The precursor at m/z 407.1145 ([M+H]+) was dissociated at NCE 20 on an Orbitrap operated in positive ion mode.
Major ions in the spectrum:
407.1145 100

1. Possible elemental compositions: C13H19FN6O6S (+0.3 ppm), C19H17F3N4OS (-0.7 ppm), C21H18ClF3N2O (+3.1 ppm), C14H26ClF2N2O3PS (+3.4 ppm), C14H20FN4O7P (+4.6 ppm); 103 CHNOPSFCl formulas within 5 ppm
2. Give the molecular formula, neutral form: C19H17F3N4OS
